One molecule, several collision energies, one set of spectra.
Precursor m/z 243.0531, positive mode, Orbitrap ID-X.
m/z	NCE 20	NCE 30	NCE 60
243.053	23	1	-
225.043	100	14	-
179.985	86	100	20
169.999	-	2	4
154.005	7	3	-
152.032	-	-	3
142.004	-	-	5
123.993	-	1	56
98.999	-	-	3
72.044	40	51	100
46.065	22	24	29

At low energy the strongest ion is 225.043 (C10H10ClN2O2+), but at high energy 72.044 (C3H6NO+) outgrows it.
Question: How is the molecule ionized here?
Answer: [M+H]+
Question: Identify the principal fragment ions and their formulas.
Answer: 225.043 C10H10ClN2O2+; 179.985 C8H3ClNO2+; 123.993 C6H3ClN+; 72.044 C3H6NO+; 46.065 C2H8N+
Question: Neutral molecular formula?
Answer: C10H11ClN2O3
Question: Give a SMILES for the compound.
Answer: CN(C)C(=O)Nc1ccc(Cl)c(C(=O)O)c1
